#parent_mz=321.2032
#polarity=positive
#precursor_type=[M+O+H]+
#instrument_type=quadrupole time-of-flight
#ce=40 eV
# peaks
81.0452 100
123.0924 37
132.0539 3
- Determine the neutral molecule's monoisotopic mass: 304.2012
- Candidate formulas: C15H24N6O (-0.5 ppm), C15H32N2S2 (+1.0 ppm), C14H28N2O5 (+3.9 ppm), C14H29ClN4O (-6.5 ppm); 13 CHNOPSFCl formulas within 10 ppm
- Which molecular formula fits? C15H24N6O
- Predicted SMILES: COC1CC(c2nncn2C)N(Cc2cnn(C(C)C)c2)C1
- What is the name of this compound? 3-[(2S,4R)-4-methoxy-1-{[1-(propan-2-yl)-1H-pyrazol-4-yl]methyl}pyrrolidin-2-yl]-4-methyl-4H-1,2,4-triazole
